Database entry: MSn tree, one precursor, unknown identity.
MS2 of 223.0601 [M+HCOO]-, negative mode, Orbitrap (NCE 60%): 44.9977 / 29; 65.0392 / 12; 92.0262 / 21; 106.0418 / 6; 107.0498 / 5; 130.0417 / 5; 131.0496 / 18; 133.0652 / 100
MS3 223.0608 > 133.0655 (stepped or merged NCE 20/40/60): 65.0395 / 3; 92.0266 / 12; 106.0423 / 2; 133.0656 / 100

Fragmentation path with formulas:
C11H11O5- -(C2H2O4)-> C9H9O-
{"formula": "C10H10O3", "smiles": "O=C(O)C1CC1c1cccc(O)c1"}
